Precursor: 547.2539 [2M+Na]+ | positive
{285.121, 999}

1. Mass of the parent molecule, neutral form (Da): 262.1317
2. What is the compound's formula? C14H18N2O3
3. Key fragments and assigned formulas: 285.121 C14H18N2NaO3+
4. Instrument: Bruker timsTOF Pro 2
5. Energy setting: 20 eV
6. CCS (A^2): 232.2
